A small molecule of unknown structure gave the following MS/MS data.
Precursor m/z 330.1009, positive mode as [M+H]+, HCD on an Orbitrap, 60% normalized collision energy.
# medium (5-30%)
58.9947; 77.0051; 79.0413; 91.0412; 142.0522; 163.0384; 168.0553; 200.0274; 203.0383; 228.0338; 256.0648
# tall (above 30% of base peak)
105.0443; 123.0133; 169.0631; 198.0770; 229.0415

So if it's [M+H]+, the molecule itself is 330.1009 - 1.0073 = 329.0936 Da.
5 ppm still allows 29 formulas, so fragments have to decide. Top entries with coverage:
C12H13F2N5O4 +0.2 ppm, 68%
C10H15F4N5OS +0.8 ppm, 76%
C13H17FN3O4P -1.4 ppm, 68%
C15H15N5O2S -3.1 ppm, 98%
C13H14F3N5S +4.3 ppm, 92%
Flag: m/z 77.0051 has no C13H14F3N5S-derived formula; C15H15N5O2S gives C2H5OS+.
The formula C15H15N5O2S best accounts for the observed fragments, at -3.1 ppm and RDBE 11.
Peak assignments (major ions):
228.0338 C10H6N5S+, loss of C5H10O2
203.0383 C9H7N4S+, loss of C6H9NO2
198.0770 C10H8N5+, loss of C5H8O2S
79.0413 C5H5N+, loss of C10H11N4O2S
77.0051 C2H5OS+, loss of C13H11N5O
Substructure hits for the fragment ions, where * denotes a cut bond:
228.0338 *Sc1ccc2nnc(-c3cccnc3)n2n1
198.0770 *c1ccc2nnc(-c3cccnc3)n2n1
79.0413 *c1cccnc1
Compound: CCOC(=O)C(C)Sc1ccc2nnc(-c3cccnc3)n2n1; Formula: C15H15N5O2S
